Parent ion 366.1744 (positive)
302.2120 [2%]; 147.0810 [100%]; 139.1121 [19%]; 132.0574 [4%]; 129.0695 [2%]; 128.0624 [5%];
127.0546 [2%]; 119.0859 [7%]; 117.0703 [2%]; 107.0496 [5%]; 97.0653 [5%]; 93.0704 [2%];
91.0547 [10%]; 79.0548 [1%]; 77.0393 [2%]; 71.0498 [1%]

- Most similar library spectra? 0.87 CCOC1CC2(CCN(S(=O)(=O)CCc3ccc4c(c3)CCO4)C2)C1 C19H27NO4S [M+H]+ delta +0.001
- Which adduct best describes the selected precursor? [M+H]+
- Provide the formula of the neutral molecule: C19H27NO4S
- Which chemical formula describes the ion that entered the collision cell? C19H28NO4S+
- Which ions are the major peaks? 147.0810 C10H11O+, 139.1121 C9H15O+, 132.0574 C9H8O+, 128.0624 C10H8+, 119.0859 C9H11+, 107.0496 C7H7O+, 97.0653 C6H9O+, 91.0547 C7H7+
- Which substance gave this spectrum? 1-[2-(2,3-dihydro-1-benzofuran-5-yl)ethanesulfonyl]-3,3-dimethyl-2-(oxolan-2-yl)azetidine
- Translate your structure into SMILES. CC1(C)CN(S(=O)(=O)CCc2ccc3c(c2)CCO3)C1C1CCCO1
- Instrument: Bruker timsTOF Pro 2
- CE: stepped 20/40/60 eV
- Collision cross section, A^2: 175.8
